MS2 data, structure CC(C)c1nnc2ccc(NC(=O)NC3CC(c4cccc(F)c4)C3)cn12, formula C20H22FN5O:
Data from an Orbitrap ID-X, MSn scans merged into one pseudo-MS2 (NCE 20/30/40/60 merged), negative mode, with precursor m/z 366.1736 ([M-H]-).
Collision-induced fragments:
65.014:2 78.022:7 79.030:2 106.066:2 175.099:100 366.173:4
